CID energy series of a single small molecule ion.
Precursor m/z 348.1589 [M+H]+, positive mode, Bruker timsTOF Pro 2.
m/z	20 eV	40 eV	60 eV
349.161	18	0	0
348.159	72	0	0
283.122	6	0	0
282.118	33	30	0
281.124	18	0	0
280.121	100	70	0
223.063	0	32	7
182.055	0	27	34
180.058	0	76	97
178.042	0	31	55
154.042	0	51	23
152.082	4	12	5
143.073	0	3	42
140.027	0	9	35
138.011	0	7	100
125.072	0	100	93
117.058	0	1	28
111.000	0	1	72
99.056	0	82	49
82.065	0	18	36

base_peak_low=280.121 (C14H19ClN3O+); base_peak_high=138.011 (C7H5ClN+)
{"formula": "C17H22ClN5O", "smiles": "O=C(NCCCn1ccnc1)NC1CCN(c2cccc(Cl)c2)C1"}
